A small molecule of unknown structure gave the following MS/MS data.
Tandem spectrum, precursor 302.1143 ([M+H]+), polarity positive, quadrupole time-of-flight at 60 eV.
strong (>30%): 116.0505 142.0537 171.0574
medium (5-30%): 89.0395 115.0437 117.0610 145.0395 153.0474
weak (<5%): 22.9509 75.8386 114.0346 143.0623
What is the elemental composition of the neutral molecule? C15H15N3O4. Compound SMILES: O=C(O)C1COCCN1C(=O)c1ccn(-c2ccccc2)n1. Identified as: 4-(1-phenyl-1H-pyrazole-3-carbonyl)morpholine-3-carboxylic acid.
